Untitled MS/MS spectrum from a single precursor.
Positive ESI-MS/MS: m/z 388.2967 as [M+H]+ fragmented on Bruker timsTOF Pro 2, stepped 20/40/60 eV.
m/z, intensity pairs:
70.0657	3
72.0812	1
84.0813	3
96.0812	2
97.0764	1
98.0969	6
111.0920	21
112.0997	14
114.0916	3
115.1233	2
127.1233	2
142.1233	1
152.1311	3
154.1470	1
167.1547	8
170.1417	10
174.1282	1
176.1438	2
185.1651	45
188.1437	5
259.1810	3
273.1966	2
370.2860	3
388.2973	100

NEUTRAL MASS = 387.2886
PRECURSOR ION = C23H38N3O2+
FRAGMENTS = 185.1651 C10H21N2O+, 112.0997 C6H12N2+, 111.0920 C6H11N2+
FORMULA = C23H37N3O2
RDBE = 7
GROUPS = amide; alcohol; tertiary amine; benzene ring; piperidine; piperazine
SMILES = CC1CN(CC(=O)N2CCC(Cc3ccccc3)CC2)CCN1CC(C)(C)O
NAME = 1-(4-benzylpiperidin-1-yl)-2-[4-(2-hydroxy-2-methylpropyl)-3-methylpiperazin-1-yl]ethan-1-one
